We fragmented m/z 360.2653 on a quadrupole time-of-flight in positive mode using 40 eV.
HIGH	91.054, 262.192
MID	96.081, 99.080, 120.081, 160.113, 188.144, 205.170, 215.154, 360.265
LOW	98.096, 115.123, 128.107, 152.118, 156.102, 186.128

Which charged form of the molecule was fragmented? [M+H]+
Molecular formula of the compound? C21H33N3O2
Any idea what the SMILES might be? CC(NC(=O)CNC(=O)CC(C)(C)C)C1CCN(Cc2ccccc2)C1
